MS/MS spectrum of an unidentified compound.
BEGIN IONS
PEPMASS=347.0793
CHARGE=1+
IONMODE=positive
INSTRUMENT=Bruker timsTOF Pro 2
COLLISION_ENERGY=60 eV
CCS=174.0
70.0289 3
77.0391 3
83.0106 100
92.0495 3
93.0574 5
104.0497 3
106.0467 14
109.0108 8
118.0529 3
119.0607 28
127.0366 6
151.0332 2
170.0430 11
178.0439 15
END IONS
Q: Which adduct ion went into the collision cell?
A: [M+H]+
Q: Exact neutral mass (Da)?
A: 346.0711
Q: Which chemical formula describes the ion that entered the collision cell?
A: C13H14F3N4O2S+
Q: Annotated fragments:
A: 178.0439 C8H8N3S+, 106.0467 C4H6F2N+, 83.0106 C2H2F3+
Q: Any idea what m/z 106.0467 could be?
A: C4H6F2N+
Q: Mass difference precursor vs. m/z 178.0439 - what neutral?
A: C5H6F3NO2
Q: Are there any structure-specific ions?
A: 77.0391 = phenyl
Q: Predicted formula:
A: C13H13F3N4O2S
Q: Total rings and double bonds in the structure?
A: 8
Q: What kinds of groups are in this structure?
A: carbamate; thioether; benzene ring; trifluoromethyl
Q: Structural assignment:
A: O=C(NCCSc1ncn(-c2ccccc2)n1)OCC(F)(F)F
Q: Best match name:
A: 2,2,2-trifluoroethyl N-{2-[(1-phenyl-1H-1,2,4-triazol-3-yl)sulfanyl]ethyl}carbamate
